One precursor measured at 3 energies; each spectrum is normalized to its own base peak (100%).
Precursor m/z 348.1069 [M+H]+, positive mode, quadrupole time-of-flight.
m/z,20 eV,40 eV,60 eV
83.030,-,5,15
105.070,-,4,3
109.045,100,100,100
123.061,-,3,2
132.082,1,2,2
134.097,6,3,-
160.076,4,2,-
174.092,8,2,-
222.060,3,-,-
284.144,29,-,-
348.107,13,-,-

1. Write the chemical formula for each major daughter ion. 109.045 C7H6F+
2. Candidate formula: C18H18FNO3S
3. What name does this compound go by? 2-[(4-fluorophenyl)methanesulfonyl]-1-(1,2,3,4-tetrahydroisoquinolin-2-yl)ethan-1-one
4. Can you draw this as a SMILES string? O=C(CS(=O)(=O)Cc1ccc(F)cc1)N1CCc2ccccc2C1
